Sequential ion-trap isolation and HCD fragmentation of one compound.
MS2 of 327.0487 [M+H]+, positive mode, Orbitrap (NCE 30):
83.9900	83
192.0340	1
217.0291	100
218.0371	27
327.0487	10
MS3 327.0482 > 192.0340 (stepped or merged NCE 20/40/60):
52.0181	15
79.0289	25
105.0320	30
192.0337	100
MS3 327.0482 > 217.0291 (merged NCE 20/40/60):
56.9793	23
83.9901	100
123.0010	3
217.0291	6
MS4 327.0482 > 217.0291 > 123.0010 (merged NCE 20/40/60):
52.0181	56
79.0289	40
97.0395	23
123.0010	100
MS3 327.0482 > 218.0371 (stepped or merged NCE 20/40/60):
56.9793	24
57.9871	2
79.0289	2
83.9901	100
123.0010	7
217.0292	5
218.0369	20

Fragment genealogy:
C14H11N6S2+ -(C6H6S)-> C8H5N6S+
C14H11N6S2+ -(C6H5S)-> C8H6N6S+
formula: C14H10N6S2
smiles: c1cccc(SCc2nnc3sc(-c4cnccn4)nn23)c1
